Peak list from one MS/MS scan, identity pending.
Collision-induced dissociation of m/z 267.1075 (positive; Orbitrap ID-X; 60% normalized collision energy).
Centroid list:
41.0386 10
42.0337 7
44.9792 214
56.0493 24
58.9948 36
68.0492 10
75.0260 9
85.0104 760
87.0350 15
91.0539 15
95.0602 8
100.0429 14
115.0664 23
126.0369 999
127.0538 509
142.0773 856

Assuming [M+H]+, what neutral mass results? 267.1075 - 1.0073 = 266.1002 Da.
Of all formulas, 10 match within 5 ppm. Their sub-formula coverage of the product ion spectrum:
C12H15FN4S +0.3 ppm, 100%
C9H16F2N4OS -4.0 ppm, 100%
C9H13F3N4O2 +4.4 ppm, 43%
C11H14N4O4 -4.8 ppm, 41%
Parsimony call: C12H15FN4S (+0.3 ppm, RDBE 7) beats C9H16F2N4OS, which covers the fragments equally but needs more heteroatom kinds.
The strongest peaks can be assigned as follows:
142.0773 C6H9FN3+, loss of C6H7NS
126.0369 C6H8NS+, loss of C6H8FN3
Fragmentation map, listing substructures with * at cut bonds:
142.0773 *Nc1ncnc(CC)c1F
126.0369 *Cc1sc(C)nc1C
With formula C12H15FN4S, the structure that explains the spectrum is C(C)c1ncnc(NCc2sc(C)nc2C)c1F.
